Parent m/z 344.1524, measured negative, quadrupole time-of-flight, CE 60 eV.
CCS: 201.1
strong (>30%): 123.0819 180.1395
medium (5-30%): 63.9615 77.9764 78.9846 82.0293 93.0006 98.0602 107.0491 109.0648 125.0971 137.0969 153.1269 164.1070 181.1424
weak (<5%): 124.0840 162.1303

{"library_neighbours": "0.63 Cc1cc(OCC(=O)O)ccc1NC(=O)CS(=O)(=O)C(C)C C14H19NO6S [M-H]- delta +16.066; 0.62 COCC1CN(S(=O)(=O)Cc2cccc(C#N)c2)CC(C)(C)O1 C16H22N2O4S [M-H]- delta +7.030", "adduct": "[M-H]-", "formula": "C16H27NO5S", "fragments": "180.1395 C11H18NO-; 137.0969 C9H13O-; 123.0819 C8H11O-; 82.0293 C4H4NO-; 78.9846 CH3O2S-", "smiles": "CC(CS(C)(=O)=O)N(C(=O)CC1(CC(=O)O)CCCC1)C1CC1"}
